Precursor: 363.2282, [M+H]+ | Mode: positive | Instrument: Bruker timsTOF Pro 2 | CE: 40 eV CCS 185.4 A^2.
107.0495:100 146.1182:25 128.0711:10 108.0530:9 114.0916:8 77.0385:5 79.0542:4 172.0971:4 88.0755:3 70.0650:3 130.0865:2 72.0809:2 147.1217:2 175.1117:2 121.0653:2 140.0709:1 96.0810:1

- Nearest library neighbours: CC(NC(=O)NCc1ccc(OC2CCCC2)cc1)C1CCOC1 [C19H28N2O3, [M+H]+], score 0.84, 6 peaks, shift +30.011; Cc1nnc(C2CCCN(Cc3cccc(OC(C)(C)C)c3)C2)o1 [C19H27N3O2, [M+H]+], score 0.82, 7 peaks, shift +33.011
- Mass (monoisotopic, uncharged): 362.2206
- MolecularFormula: C20H30N2O4
- In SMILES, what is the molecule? COCC1CN(C(=O)NCc2ccccc2OC2CCCC2)CC(C)O1
